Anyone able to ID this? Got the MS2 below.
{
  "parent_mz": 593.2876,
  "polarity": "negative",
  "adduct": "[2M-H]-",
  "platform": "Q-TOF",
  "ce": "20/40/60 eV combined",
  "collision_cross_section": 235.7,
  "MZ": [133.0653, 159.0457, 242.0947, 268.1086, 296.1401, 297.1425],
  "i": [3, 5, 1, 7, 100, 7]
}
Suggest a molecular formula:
C17H19N3O2
Which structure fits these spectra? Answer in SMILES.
O=C(Nc1ccnn1C1CCC1)C1CC1c1cccc(O)c1
